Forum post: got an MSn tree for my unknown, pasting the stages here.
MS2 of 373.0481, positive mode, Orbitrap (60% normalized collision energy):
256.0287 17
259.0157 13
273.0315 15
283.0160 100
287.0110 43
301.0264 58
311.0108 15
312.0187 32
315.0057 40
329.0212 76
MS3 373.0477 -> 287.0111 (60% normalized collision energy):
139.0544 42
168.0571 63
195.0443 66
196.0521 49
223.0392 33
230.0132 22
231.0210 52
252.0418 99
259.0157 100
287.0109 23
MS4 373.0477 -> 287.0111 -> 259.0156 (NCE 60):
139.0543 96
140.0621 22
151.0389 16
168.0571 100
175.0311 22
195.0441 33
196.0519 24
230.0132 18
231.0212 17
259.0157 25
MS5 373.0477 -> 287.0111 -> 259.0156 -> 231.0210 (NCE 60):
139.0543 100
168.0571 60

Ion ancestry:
C19H14ClO6+ -(C4H6O2)-> C15H8ClO4+ -(CO)-> C14H8ClO3+ -(CO)-> C13H8ClO2+
{"adduct": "[M+H]+", "formula": "C19H13ClO6", "class": "Benzopyrans / 1-benzopyrans", "np_class": "Polyketides / Xanthones / Methyl xanthones", "smiles": "COc1c(Cl)ccc2oc3cc4c(c(OC)c3c(=O)c12)C1C=COC1O4", "name": "Austocystin A", "main_genus": "Aspergillus"}
